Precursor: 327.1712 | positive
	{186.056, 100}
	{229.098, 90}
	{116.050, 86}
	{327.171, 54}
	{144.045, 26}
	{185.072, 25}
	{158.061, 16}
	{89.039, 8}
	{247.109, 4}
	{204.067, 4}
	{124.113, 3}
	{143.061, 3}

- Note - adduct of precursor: [M+H]+
- Top-ranked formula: C19H22N2O3
- Structure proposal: Cc1oc(-c2ccccc2)nc1C(=O)N1CCOC2CCCCC21
- Instrument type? Bruker timsTOF Pro 2
- Energy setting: 20/40/60 eV combined
- Collision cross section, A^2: 178.8
